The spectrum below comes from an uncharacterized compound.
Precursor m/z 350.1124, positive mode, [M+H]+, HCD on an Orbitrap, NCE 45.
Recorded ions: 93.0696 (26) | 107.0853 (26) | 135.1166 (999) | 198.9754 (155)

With [M+H]+ as the ion type, we get M = 350.1124 - 1.0073 = 349.1051.
Allowing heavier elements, C18H24BrNO fits at +2.9 ppm (RDBE 7).
Interpreting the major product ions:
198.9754 C8H8BrO+, loss of C10H17N
135.1166 C10H15+, loss of C8H10BrNO
Bond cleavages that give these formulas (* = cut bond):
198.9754 *Cc1cc(Br)ccc1OC
135.1166 *C12CC3CC(CC(C3)C1)C2
Confirmed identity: ABMA, C18H24BrNO, COc1ccc(Br)cc1CNC12CC3CC(CC(C3)C1)C2
Any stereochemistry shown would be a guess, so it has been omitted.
